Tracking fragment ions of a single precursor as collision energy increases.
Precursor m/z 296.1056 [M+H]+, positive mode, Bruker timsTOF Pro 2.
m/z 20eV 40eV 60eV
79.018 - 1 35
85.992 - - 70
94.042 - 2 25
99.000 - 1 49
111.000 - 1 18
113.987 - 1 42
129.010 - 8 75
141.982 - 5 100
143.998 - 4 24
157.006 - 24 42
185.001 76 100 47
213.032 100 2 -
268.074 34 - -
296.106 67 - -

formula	C15H18ClNO3
smiles	CC#CCCNC(=O)c1cc(Cl)c(OCC)c(OC)c1
